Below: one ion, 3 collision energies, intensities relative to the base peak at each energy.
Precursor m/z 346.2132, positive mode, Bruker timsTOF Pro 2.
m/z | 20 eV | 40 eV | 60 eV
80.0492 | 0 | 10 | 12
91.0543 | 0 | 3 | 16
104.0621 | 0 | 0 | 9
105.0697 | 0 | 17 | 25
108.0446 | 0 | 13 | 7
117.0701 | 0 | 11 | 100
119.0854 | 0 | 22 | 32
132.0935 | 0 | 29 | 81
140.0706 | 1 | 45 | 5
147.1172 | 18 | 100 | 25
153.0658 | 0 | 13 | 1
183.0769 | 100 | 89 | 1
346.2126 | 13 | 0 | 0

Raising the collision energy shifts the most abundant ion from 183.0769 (C8H11N2O3+) to 117.0701 (C9H9+).
How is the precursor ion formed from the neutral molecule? [M+H]+
From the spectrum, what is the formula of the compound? C19H27N3O3
What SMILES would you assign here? COCCn1cc(CNCc2ccc(C(C)(C)C)cc2)c(=O)[nH]c1=O
